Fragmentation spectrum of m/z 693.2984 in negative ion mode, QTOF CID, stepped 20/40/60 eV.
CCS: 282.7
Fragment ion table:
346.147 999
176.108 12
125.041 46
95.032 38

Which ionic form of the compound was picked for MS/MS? [2M-H]-. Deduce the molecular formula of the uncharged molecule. C19H22FNO4. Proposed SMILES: O=C(O)C12CC(C(=O)N3CCC(OCc4ccc(F)cc4)CC3)(C1)C2.
